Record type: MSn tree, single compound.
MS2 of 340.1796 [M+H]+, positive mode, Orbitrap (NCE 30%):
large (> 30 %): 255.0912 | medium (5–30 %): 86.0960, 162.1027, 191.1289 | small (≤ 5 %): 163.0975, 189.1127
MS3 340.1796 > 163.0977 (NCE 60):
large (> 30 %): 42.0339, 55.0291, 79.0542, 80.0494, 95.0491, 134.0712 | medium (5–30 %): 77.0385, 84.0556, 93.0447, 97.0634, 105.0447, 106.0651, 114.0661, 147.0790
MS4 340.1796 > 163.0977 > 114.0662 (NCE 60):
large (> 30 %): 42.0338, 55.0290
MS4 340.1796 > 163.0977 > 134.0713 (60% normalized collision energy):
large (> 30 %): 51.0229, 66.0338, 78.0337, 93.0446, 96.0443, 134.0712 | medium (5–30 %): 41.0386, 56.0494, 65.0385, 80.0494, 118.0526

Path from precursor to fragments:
C15H26N5O2S+ -(C7H15NO2S)-> C8H11N4+ -(CH3N)-> C7H8N3+
FORMULA	C15H25N5O2S
SMILES	O=S(=O)(N1CCCCC1)N1CC(c2n[nH]c(C)n2)C(C2CC2)C1
